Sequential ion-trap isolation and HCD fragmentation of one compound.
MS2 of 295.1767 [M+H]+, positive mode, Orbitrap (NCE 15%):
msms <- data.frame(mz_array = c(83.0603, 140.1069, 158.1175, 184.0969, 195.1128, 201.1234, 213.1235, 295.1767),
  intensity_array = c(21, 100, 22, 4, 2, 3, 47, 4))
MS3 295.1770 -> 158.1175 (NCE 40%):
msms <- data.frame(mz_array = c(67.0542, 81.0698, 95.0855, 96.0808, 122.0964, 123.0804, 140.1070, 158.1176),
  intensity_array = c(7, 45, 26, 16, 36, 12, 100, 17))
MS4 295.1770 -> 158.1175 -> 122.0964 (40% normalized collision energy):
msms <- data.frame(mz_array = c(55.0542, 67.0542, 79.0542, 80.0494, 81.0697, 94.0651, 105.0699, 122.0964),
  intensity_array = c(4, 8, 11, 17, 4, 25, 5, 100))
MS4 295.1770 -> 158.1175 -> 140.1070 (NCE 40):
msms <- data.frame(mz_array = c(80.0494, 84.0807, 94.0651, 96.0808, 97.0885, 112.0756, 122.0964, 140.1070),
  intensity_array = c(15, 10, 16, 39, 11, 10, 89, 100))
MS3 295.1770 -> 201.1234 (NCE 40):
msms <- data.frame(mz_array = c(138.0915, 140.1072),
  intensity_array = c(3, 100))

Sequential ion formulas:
C14H23N4O3+ -(C6H7N3O)-> C8H16NO2+ -(H4O2)-> C8H12N+
C14H23N4O3+ -(C6H7N3O)-> C8H16NO2+ -(H2O)-> C8H14NO+
C14H23N4O3+ -(C5H6N2)-> C9H17N2O3+
- Elemental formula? C14H22N4O3
- Candidate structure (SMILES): Cc1[nH]ncc1CNC(=O)N1CCCCC1CCC(=O)O
